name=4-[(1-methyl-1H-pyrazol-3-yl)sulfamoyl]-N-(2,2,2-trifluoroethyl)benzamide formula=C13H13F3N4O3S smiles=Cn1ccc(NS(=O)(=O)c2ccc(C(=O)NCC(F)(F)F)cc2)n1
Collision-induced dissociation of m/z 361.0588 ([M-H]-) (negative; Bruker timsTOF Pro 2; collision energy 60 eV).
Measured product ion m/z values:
81.0331 53
92.0494 7 C6H6N-
93.0344 41
96.0568 14 C4H6N3-
103.9950 11 C3F2NO-
130.0286 14
155.0471 16
156.0565 100
157.0650 35
158.0248 19
178.0320 8
181.0527 14
198.0367 13
201.0408 11
202.0484 96 C9H7F3NO-
218.0440 32
261.0596 20
281.0673 38
282.0749 8
Collision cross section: 183.7
